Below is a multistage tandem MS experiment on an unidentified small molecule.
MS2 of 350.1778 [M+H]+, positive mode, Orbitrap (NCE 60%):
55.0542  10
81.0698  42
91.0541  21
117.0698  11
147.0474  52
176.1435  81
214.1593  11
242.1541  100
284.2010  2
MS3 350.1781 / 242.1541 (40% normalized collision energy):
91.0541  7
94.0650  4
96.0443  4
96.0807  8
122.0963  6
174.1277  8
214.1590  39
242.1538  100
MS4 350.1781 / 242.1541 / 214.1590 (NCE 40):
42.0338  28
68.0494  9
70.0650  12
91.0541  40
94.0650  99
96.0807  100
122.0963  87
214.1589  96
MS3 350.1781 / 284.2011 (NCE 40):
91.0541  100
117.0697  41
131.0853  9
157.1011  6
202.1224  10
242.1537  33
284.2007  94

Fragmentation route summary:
C19H28NO3S+, minus C3H8O2S gives C16H20NO+, minus CO gives C15H20N+
C19H28NO3S+, minus H2O2S gives C19H26NO+
1. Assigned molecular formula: C19H27NO3S
2. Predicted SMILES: O=C(CC1CCCS(=O)(=O)C1)N1CCC(Cc2ccccc2)CC1
